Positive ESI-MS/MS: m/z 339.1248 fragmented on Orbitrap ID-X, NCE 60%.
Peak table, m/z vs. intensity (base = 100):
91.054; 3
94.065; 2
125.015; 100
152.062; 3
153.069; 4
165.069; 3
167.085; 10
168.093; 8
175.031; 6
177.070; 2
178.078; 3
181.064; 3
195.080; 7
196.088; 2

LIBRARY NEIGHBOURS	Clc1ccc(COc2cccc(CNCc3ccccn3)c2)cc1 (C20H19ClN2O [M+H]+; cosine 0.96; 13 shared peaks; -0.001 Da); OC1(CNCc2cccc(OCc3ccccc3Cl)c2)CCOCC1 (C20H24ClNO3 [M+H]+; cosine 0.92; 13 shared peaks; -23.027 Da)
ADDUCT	[M+H]+
NEUTRAL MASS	338.1186
CANDIDATE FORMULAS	C10H19FN6O4S (+0.8 ppm), C8H21F2N4O6P (+2.5 ppm), C20H19ClN2O (-3.2 ppm), C11H20F2N6S2 (+4.8 ppm); 38 CHNOPSFCl formulas within 5 ppm
FORMULA	C20H19ClN2O
PRECURSOR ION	C20H20ClN2O+
FRAGMENTS	195.080 C14H11O+; 181.064 C13H9O+; 178.078 C14H10+; 168.093 C13H12+; 167.085 C13H11+; 153.069 C12H9+; 125.015 C7H6Cl+; 91.054 C7H7+
SMILES	Clc1ccccc1COc1cccc(CNCc2cccnc2)c1
